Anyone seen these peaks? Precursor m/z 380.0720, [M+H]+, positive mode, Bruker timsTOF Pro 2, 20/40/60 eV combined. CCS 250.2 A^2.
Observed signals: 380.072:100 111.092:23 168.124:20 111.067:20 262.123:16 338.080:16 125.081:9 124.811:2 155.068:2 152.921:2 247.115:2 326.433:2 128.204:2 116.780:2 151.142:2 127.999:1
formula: C15H18BrN5O2
smiles: Brc1ccccc1C(C(=O)O)N1CCN(c2nncn2C)CC1
name: 2-(2-bromophenyl)-2-[4-(4-methyl-4H-1,2,4-triazol-3-yl)piperazin-1-yl]acetic acid
